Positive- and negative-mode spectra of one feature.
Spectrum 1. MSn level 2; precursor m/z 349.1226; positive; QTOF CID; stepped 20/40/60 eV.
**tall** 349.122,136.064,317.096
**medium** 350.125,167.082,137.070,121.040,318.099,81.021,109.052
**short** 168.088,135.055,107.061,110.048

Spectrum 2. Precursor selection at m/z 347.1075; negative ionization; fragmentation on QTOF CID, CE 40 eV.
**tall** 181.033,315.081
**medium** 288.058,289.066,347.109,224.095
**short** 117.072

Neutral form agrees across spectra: 348.1153 from 349.1226 as [M+H]+; 348.1148 from 347.1075 as [M-H]-.
Anyone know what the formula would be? C17H20N2O4S
Which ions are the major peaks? from the [M+H]+ precursor, 317.096 C16H17N2O3S+, 167.082 C8H11N2O2+, 136.064 C7H8N2O+, 121.040 C6H5N2O+, 109.052 C6H7NO+
SMILES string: COCCn1cc(NS(=O)(=O)c2ccc3c(c2)CCC3)ccc1=O
Chemical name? N-[1-(2-methoxyethyl)-6-oxo-1,6-dihydropyridin-3-yl]-2,3-dihydro-1H-indene-5-sulfonamide
